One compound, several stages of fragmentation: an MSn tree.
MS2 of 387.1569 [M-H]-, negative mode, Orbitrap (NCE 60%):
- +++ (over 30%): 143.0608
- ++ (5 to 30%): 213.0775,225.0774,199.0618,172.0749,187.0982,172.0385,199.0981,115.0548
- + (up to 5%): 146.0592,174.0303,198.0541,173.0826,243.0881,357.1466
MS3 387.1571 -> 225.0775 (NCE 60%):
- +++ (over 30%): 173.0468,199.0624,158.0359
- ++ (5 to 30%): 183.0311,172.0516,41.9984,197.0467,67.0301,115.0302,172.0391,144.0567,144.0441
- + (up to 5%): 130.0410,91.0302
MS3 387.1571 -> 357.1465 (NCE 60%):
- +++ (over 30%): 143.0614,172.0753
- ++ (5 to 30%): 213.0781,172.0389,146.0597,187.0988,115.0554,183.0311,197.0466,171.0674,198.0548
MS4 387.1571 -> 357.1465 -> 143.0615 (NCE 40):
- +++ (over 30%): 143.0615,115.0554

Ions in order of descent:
C21H19N6O2- -(C9H10N2O)-> C12H9N4O-
C21H19N6O2- -(CH2O)-> C20H17N6O- -(C11H10N4O)-> C9H7N2-
Deduce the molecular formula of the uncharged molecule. C21H20N6O2
Which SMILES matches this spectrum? O=C(Nc1ccc2nc(N3CCOCC3)[nH]c2c1)c1cn[nH]c1-c1ccccc1
